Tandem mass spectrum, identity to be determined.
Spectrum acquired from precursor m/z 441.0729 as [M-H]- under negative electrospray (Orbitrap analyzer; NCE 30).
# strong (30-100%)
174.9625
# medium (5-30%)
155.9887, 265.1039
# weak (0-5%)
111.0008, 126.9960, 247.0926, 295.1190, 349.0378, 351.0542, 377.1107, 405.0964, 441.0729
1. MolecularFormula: C21H21ClF2O4S
2. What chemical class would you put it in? Fatty Acyls / Fatty acids and conjugates
3. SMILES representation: O=C(O)CCC1CCC(c2cc(F)ccc2F)(S(=O)(=O)c2ccc(Cl)cc2)CC1
